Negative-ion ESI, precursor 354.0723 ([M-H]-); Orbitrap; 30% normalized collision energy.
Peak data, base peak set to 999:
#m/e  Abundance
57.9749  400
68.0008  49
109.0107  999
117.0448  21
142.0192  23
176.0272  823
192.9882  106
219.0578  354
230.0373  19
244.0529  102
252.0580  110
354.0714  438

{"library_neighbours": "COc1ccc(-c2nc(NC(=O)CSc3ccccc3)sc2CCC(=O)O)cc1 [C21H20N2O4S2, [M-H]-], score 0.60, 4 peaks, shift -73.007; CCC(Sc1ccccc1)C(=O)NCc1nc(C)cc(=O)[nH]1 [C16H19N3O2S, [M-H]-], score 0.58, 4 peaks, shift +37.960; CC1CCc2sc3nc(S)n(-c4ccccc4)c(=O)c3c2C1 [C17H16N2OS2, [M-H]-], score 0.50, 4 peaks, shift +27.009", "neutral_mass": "355.0813", "candidate_formulas": "C18H14FN3O2S (+1.4 ppm), C15H12F3N3O4 (+4.5 ppm), C18H17N3OS2 (-4.9 ppm); 56 CHNOPSFCl formulas within 5 ppm", "formula": "C18H17N3OS2", "fragments": "109.0107 C6H5S-", "smiles": "CCC(Sc1ccccc1)C(=O)Nc1nnc(-c2ccccc2)s1"}
